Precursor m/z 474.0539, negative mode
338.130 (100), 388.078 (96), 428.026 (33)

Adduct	[M+Cl]-
Formula	C19H19F2N3O3S2
Fragments	388.078 C18H18N3O3S2-
Smiles	Cc1nn(CCNC(=O)c2ccccc2S(=O)(=O)C(F)F)c(C)c1-c1ccsc1
Name	2-difluoromethanesulfonyl-N-{2-[3,5-dimethyl-4-(thiophen-3-yl)-1H-pyrazol-1-yl]ethyl}benzamide
Instrument	Orbitrap ID-X
Collision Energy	NCE 15%
